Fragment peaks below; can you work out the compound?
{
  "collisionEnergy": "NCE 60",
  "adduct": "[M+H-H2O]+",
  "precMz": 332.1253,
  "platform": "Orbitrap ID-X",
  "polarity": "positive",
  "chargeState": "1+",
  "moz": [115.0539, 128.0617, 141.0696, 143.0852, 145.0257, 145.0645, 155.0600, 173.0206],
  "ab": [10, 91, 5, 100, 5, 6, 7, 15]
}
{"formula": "C19H18F3NO2", "smiles": "O=C(NCC1(O)CCc2ccccc2C1)c1ccccc1C(F)(F)F"}
